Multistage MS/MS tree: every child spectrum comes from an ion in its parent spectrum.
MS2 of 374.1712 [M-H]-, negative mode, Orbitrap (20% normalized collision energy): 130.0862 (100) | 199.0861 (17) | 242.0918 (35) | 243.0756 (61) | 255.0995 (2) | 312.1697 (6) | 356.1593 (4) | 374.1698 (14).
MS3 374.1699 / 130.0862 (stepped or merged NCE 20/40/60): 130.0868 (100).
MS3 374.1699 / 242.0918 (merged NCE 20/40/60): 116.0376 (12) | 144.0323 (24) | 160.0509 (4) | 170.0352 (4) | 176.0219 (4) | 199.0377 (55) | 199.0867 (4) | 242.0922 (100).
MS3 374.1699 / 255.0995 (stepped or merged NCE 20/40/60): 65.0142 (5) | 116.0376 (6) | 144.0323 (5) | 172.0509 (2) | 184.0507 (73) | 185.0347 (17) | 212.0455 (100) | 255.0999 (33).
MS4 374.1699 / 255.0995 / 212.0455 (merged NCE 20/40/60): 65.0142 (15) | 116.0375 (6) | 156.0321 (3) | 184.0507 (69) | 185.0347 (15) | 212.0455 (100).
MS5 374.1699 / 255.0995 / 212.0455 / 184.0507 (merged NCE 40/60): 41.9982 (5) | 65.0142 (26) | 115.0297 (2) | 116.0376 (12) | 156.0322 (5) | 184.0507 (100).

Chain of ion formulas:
C19H24N3O5-, minus C6H12O3 gives C13H12N3O2-
Formula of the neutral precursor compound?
C19H25N3O5
Class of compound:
Carboxylic acids and derivatives
Deduced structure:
CCC(C)C(NC(=O)C(C(C)C)n1c(=O)[nH]c2ccccc2c1=O)C(=O)O
What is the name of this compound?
EiM07-17671
